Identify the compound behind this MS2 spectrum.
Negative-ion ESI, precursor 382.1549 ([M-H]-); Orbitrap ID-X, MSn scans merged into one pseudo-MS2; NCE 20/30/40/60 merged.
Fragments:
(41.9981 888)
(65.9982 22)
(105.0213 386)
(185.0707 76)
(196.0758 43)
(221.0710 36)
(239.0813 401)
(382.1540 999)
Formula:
C24H21N3O2
Canonical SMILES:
O=C(NCCc1c[nH]c2ccccc12)c1cc2occc2n1Cc1ccccc1
